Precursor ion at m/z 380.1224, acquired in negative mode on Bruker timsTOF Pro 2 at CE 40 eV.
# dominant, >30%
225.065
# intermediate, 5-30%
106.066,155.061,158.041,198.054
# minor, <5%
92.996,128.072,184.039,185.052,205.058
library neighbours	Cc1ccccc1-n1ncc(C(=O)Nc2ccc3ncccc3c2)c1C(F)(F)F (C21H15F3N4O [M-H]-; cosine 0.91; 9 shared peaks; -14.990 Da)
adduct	[M-H]-
formula	C18H18F3N3O3
smiles	Cc1ccccc1-n1ncc(C(=O)N2CCC(C)(C(=O)O)C2)c1C(F)(F)F
